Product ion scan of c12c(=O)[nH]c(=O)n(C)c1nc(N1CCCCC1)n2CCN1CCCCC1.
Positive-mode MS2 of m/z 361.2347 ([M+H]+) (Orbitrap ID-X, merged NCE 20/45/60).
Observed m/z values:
s, > 30 %: m/z 112.1118 276.1455 361.2339
m, 5–30 %: m/z 84.0805 85.0884 98.0962 220.0826 248.1139
w, ≤ 5 %: m/z 69.0696 177.1132 205.1445 233.1394
